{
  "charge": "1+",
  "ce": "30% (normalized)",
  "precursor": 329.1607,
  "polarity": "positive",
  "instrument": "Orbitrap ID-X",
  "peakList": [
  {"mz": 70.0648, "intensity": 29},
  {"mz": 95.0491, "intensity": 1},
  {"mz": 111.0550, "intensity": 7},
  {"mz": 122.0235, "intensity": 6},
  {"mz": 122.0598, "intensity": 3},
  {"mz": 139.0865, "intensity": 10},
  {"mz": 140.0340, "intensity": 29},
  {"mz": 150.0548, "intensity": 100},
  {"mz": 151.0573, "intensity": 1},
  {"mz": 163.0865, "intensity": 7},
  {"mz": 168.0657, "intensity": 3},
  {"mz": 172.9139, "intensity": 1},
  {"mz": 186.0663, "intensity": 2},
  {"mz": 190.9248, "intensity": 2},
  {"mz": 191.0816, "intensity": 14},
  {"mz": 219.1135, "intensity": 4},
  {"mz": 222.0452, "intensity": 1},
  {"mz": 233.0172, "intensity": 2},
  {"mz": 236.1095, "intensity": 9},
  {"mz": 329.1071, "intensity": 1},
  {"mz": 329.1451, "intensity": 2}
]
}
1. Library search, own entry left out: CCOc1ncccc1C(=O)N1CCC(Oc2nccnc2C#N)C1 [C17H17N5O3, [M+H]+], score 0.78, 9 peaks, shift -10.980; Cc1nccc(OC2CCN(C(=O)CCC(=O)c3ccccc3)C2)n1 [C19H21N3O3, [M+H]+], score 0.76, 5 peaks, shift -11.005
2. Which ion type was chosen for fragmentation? [M+H]+
3. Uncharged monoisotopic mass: 328.1535
4. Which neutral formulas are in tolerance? C17H20N4O3 (-0.4 ppm), C16H28Cl2F2 (-0.6 ppm), C9H24N6O5S (+1.6 ppm), C17H23ClF2N2 (+5.0 ppm); 23 CHNOPSFCl formulas within 5 ppm
5. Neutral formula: C17H20N4O3
6. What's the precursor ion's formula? C17H21N4O3+
7. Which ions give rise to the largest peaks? 219.1135 C12H15N2O2+; 191.0816 C10H11N2O2+; 163.0865 C9H11N2O+; 150.0548 C8H8NO2+; 139.0865 C7H11N2O+; 122.0235 C6H4NO2+; 111.0550 C5H7N2O+; 70.0648 C4H8N+
8. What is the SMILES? CCOc1ncccc1C(=O)N1CCC(Oc2ccc(C)nn2)C1
